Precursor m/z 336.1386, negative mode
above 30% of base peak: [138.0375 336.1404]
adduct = [M-H]-
neutral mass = 337.1460
candidate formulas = C16H23N3O3S (-0.4 ppm), C10H22F3N3O6 (-0.6 ppm), C17H16FN7 (+2.2 ppm); 23 CHNOPSFCl formulas within 5 ppm
formula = C16H23N3O3S
rdbe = 7
groups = amide, tertiary amine, morpholine, thiophene
smiles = O=C(CN1CC(C)OC(C)C1)Nc1sc2c(c1C(N)=O)CCC2
instrument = Orbitrap ID-X
collision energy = merged NCE 20/30/60
